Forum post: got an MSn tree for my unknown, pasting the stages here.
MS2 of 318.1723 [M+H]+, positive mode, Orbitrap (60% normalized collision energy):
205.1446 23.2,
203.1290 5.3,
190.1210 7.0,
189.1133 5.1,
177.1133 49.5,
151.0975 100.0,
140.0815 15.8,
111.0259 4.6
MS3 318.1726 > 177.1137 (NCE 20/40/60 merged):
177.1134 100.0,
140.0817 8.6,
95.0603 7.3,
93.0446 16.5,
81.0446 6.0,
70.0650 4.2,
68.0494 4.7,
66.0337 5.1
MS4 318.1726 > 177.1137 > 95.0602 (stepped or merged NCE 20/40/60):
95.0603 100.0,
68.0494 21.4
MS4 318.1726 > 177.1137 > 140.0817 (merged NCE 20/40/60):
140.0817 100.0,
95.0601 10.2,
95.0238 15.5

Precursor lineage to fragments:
C16H21FN5O+ -(C7H8FNO)-> C9H13N4+
Which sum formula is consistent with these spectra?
C16H20FN5O
Output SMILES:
c1cc(F)cnc1OCC1CCN(c2nccc(N(C)C)n2)C1
